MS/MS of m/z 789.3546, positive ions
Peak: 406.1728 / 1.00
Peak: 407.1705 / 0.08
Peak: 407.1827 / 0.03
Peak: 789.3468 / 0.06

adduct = [2M+Na]+
formula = C19H24F3N3O2
instrument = Bruker timsTOF Pro 2
collision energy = 20 eV
ccs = 267.4
